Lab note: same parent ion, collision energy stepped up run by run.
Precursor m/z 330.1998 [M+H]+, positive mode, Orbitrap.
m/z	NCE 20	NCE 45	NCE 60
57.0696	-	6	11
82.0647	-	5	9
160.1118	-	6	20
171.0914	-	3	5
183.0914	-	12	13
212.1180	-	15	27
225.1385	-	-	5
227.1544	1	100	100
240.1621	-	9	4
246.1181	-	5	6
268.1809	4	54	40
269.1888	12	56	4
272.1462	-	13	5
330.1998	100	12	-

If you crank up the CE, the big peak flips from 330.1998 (C19H28N3S+) to 227.1544 (C15H19N2+).
fragments: 272.1462 C17H22NS+, 269.1888 C17H23N3+, 268.1809 C17H22N3+, 227.1544 C15H19N2+, 212.1180 C13H14N3+, 183.0914 C12H11N2+, 160.1118 C11H14N+, 57.0696 C4H9+
formula: C19H27N3S
smiles: CCSC1=NC2(CCNCC2)N=C1c1ccc(C(C)(C)C)cc1
